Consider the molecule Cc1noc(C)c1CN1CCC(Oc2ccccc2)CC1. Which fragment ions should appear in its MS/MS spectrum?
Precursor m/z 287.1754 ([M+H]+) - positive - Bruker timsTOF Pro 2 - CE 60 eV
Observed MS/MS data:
68.051 100 C4H6N+
110.061 47 C6H8NO+
82.067 15 C5H8N+
84.082 13 C5H10N+
80.051 2 C5H6N+
